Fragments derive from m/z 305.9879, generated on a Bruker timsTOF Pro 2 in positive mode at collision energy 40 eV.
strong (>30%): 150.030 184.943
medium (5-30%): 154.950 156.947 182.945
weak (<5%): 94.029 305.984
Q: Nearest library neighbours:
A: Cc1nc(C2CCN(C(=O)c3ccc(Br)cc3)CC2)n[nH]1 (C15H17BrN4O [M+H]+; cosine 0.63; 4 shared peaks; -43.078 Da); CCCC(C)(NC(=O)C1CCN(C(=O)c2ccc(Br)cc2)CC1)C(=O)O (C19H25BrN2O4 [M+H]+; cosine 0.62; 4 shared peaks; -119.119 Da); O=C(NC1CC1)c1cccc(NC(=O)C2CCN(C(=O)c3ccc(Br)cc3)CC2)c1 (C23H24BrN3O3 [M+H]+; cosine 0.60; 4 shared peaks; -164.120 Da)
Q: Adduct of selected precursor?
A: [M+H-NH3]+
Q: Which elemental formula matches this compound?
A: C12H11BrN4O2
Q: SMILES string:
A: c1(NC(=O)c2ccc(Br)cc2)nn(C)cc1C(N)=O
